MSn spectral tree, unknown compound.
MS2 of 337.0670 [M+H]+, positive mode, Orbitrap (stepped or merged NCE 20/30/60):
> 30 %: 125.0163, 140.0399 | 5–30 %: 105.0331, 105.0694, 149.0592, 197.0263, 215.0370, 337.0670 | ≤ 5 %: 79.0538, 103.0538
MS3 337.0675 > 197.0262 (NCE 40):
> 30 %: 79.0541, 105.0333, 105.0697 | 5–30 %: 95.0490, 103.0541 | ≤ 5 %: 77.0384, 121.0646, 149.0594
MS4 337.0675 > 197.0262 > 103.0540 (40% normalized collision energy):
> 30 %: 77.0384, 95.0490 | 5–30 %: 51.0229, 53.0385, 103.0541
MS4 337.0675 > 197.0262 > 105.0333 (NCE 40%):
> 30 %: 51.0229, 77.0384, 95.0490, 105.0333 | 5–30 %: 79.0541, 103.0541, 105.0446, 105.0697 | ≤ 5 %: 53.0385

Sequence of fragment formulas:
C15H17N2O3S2+ -(C6H8N2S)-> C9H9O3S+ -(CH2O3S)-> C8H7+
C15H17N2O3S2+ -(C6H8N2S)-> C9H9O3S+ -(C2H4O2S)-> C7H5O+
{"formula": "C15H16N2O3S2", "smiles": "CSc1ccc(NS(=O)(=O)c2cccc3c2OCCC3)nc1"}
